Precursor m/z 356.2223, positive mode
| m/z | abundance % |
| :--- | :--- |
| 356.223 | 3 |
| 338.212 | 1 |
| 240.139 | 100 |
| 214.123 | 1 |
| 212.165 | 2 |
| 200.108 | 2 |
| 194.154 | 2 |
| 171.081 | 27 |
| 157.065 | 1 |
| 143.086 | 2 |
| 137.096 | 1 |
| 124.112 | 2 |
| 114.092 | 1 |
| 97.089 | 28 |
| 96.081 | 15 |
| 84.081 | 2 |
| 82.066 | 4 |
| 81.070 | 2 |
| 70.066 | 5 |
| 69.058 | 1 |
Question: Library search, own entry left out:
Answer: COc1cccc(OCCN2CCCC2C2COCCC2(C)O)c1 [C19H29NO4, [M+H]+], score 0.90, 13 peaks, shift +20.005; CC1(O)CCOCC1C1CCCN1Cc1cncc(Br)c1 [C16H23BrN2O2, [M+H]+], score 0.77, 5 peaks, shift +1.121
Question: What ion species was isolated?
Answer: [M+H]+
Question: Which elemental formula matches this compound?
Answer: C22H29NO3
Question: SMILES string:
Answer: CC1(O)CCOCC1C1CCCN1CCOc1cccc2ccccc12
Question: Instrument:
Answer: Bruker timsTOF Pro 2
Question: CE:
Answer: 40 eV
Question: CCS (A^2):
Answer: 181.0
